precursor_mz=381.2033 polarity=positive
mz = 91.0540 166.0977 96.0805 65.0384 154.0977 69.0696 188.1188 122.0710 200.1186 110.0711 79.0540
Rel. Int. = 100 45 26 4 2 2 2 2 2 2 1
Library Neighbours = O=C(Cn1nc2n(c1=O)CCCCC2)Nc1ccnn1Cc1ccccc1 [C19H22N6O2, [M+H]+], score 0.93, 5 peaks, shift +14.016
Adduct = [M+H]+
Candidate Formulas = C20H24N6O2 (-0.1 ppm), C12H26ClFN10O (-0.9 ppm), C18H33ClO6 (-1.4 ppm), C19H34ClFO2S (+2.1 ppm), C17H25FN6O3 (-3.1 ppm); 32 CHNOPSFCl formulas within 5 ppm
Formula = C20H24N6O2
Fragments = 166.0977 C8H12N3O+, 91.0540 C7H7+
Diagnostic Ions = 91.0540 = benzyl/tropylium
Smiles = Cc1cc(NC(=O)Cn2nc3n(c2=O)CCCCC3)n(Cc2ccccc2)n1
Instrument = Orbitrap ID-X
Collision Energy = NCE 60
